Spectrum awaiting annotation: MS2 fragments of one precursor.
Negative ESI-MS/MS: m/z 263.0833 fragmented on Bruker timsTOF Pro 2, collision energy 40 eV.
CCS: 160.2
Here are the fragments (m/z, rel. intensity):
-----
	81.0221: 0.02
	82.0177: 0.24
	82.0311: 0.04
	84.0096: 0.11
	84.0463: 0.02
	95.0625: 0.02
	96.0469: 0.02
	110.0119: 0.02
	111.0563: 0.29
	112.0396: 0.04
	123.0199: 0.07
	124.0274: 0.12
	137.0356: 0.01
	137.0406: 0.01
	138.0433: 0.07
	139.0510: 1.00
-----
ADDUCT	[M-H]-
FORMULA	C13H13FN2O3
GROUPS	lactam, phenol, benzene ring, piperazine, aryl fluoride
SMILES	O=C1NC2(CC2)C(=O)NC1Cc1ccc(O)c(F)c1
